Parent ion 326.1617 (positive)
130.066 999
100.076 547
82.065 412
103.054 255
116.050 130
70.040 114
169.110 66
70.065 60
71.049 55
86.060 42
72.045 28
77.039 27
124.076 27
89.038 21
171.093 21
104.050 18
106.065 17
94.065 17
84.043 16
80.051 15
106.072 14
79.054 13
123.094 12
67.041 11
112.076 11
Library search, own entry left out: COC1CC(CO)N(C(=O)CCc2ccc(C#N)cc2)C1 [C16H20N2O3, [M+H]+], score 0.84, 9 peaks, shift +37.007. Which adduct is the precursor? [M+H]+. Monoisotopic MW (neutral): 325.1539. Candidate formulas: C17H19N5O2 (+1.7 ppm), C13H24FNO7 (+2.3 ppm), C17H27NOS2 (+3.1 ppm), C9H23N7O4S (+3.7 ppm), C12H25FN3O4P (-6.9 ppm); 31 CHNOPSFCl formulas within 10 ppm. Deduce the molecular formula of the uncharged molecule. C17H19N5O2. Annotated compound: 4-(3-{3-hydroxy-3-[(1H-1,2,3-triazol-1-yl)methyl]pyrrolidin-1-yl}-3-oxopropyl)benzonitrile. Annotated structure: N#Cc1ccc(CCC(=O)N2CCC(O)(Cn3ccnn3)C2)cc1. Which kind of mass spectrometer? Bruker timsTOF Pro 2. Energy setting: 40 eV. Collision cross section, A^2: 169.7.
